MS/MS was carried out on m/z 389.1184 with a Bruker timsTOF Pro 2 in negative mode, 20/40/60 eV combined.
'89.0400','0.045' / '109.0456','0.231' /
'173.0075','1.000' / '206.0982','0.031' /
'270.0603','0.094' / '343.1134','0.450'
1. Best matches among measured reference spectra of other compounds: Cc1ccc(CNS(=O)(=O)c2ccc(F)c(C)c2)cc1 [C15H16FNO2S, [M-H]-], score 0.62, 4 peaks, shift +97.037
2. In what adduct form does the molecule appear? [M+HCOO]-
3. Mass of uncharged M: 344.1206
4. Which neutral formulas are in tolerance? C11H26ClN4O2PS (-0.2 ppm), C13H23F2O6P (+0.5 ppm), C15H21FN2O4S (-1.2 ppm), C13H20F4N2O2S (+5.9 ppm), C9H19F2N6O4P (+8.3 ppm); 82 CHNOPSFCl formulas within 10 ppm
5. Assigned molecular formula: C15H21FN2O4S
6. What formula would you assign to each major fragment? 343.1134 C15H20FN2O4S-, 270.0603 C12H13FNO3S-, 173.0075 C7H6FO2S-, 109.0456 C7H6F-, 89.0400 C7H5-
7. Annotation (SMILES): CNC(=O)CC1(O)CCCN(S(=O)(=O)c2cccc(F)c2C)C1
8. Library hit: 2-[1-(3-fluoro-2-methylbenzenesulfonyl)-3-hydroxypiperidin-3-yl]-N-methylacetamide
